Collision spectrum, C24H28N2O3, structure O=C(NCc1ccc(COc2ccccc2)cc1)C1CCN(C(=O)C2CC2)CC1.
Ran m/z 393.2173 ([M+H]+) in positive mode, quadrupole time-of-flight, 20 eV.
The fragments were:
112.0765[0.176] C6H10NO+
120.0816[0.216] C8H10N+
152.1079[0.072] C9H14NO+
180.1027[1.000] C10H14NO2+
197.0969[0.232] C14H13O+
299.1759[0.429] C18H23N2O2+
325.1912[0.033] C20H25N2O2+
393.2177[0.316] C24H29N2O3+
